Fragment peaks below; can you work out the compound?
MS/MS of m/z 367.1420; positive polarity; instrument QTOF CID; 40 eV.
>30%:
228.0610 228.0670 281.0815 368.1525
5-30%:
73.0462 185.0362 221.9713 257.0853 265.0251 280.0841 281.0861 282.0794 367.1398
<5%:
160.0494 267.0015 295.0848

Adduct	[M+Na]+
Formula	C19H21FN2O3
Smiles	CN(C)C(=O)COc1ccccc1C(=O)NCCc1cccc(F)c1
